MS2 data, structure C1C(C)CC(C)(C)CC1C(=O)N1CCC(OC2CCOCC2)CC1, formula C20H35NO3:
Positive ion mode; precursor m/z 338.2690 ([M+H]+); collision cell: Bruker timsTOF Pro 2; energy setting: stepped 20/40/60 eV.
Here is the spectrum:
• 69.0701 → 22
• 83.0858 → 14
• 84.0809 → 34
• 125.1331 → 24
• 186.1494 → 21
• 236.2017 → 11
• 254.2116 → 7
• 338.2698 → 100
